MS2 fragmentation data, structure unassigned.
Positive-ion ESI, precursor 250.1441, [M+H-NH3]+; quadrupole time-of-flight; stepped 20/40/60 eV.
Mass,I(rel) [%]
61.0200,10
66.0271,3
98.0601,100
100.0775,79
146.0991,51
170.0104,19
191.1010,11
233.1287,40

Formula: C14H22N2O3
Smiles: C(N)(=O)C1CC(OC)CN1C(=O)CC1=CCCCC1
